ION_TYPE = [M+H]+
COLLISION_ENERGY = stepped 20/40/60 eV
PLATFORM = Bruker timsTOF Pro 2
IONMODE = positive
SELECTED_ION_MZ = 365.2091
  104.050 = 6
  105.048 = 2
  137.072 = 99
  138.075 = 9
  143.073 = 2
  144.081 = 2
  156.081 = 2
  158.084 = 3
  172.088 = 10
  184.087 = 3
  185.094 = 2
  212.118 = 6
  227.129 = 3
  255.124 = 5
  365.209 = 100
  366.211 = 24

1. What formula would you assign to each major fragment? 212.118 C13H14N3+; 172.088 C10H10N3+; 137.072 C7H9N2O+
2. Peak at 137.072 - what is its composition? C7H9N2O+
3. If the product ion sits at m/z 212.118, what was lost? C7H11N3O
4. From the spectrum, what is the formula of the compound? C20H24N6O
5. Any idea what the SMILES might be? CCc1cc(C(=O)N2CCC(c3cc(-c4ccncc4)[nH]n3)CC2)n(C)n1
